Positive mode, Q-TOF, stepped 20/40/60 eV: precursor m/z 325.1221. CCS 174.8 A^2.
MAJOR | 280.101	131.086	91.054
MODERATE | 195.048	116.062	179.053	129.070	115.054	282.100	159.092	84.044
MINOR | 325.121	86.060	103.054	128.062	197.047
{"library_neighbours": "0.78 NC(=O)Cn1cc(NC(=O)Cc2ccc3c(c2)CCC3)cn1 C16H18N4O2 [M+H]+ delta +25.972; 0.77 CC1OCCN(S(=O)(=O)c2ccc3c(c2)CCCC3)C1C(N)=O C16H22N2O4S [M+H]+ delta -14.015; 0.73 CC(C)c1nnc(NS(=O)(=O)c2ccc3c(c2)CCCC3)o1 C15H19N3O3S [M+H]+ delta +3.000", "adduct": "[M+H]+", "neutral_mass": "324.1144", "formula": "C15H20N2O4S", "neutral_losses": "CH3NO (formamide (or NH3 + CO)) to 280.101", "rdbe": "7", "smiles": "NC(=O)C1COCCN1S(=O)(=O)c1ccc2c(c1)CCCC2"}
